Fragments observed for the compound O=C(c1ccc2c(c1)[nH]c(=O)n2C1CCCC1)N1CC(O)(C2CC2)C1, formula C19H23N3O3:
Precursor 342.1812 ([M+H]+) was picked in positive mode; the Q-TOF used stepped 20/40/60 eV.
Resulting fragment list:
78.034	22	C5H4N+
97.065	21	C6H9O+
105.045	169	C6H5N2+
133.040	464	C7H5N2O+
135.056	52	C7H7N2O+
161.035	999	C8H5N2O2+
182.116	36
229.098	407	C13H13N2O2+
324.171	56	C19H22N3O2+
342.182	564	C19H24N3O3+
CCS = 191.1
